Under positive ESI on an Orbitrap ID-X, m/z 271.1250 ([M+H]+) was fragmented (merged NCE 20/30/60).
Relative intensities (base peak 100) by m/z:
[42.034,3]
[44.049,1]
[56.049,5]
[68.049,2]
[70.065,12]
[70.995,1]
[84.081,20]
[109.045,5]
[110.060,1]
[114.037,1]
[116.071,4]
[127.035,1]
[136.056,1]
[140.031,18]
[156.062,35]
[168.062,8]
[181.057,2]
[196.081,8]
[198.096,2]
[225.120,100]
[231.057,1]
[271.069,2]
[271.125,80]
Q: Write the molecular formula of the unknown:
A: C13H16F2N2O2
Q: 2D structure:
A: CC(C(=O)O)N1CCN(c2cc(F)ccc2F)CC1
